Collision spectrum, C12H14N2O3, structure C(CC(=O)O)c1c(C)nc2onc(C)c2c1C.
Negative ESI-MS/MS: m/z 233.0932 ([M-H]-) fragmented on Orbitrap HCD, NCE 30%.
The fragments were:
41.998 (28), 146.096 (5), 148.076 (20), 159.055 (16), 160.063 (44), 161.071 (9), 173.071 (60), 174.079 (54), 187.087 (8), 189.103 (41), 200.058 (9), 215.082 (100), 233.092 (19)
